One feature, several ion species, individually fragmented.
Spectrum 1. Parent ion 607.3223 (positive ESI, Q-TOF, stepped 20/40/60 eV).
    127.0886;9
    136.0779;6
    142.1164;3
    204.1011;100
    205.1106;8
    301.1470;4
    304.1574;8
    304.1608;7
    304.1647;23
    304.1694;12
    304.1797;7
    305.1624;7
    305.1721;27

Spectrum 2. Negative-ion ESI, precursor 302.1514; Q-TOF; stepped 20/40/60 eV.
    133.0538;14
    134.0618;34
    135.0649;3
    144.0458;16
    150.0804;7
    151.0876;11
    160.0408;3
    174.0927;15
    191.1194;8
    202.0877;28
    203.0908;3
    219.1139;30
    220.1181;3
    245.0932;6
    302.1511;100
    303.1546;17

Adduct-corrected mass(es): 303.1575 from 607.3223 as [2M+H]+; 303.1587 from 302.1514 as [M-H]-.
Give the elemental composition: C16H21N3O3
Peak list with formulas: from the [M-H]- precursor, 219.1139 C12H15N2O2-, 202.0877 C12H12NO2-, 174.0927 C11H12NO-, 144.0458 C9H6NO-, 134.0618 C8H8NO-
Elucidated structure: C=CCNC(=O)NC(C)c1ccc2c(c1)OC(CC)C(=O)N2
What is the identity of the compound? 1-[1-(2-ethyl-3-oxo-3,4-dihydro-2H-1,4-benzoxazin-7-yl)ethyl]-3-(prop-2-en-1-yl)urea
